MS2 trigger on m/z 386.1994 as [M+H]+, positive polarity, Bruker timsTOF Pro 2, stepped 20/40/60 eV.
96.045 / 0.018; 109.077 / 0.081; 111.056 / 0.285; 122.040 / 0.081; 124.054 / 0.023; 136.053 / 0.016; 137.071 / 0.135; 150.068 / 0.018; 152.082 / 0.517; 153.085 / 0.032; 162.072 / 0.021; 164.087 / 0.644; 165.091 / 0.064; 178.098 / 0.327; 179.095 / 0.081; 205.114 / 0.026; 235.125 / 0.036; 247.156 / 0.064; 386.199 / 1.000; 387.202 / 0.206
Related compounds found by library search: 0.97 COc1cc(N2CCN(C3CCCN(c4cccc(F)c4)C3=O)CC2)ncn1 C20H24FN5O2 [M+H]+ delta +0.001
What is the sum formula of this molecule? C20H24FN5O2
Exercise: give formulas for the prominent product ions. 178.098 C9H12N3O+, 164.087 C10H11FN+, 152.082 C7H10N3O+
Structure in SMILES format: COc1cc(N2CCN(C3CCCN(c4ccccc4F)C3=O)CC2)ncn1
